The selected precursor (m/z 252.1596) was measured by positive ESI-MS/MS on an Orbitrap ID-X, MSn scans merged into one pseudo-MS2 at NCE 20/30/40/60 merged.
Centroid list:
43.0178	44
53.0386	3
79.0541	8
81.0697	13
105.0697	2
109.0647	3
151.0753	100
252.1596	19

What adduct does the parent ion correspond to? [M+H]+
Top-ranked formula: C14H21NO3
Precursor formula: C14H22NO3+
Fragment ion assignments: 151.0753 C9H11O2+; 109.0647 C7H9O+; 81.0697 C6H9+; 79.0541 C6H7+; 53.0386 C4H5+; 43.0178 C2H3O+
Anyone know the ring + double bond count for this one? 5
Best-matching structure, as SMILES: Cc1oc(C(C)C)cc1C(=O)NCC1CCCO1
